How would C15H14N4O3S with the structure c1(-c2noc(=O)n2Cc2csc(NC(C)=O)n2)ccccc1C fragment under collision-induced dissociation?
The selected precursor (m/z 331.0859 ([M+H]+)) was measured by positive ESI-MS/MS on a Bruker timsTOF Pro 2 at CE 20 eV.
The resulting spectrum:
intense, > 30 %: 155.0285 [C6H7N2OS+] | moderate, 5–30 %: 113.0177 [C4H5N2S+] / 331.0879 [C15H15N4O3S+] / 289.0762 [C13H13N4O2S+] | faint, ≤ 5 %: 245.0867 [C12H13N4S+]
CCS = 177.5
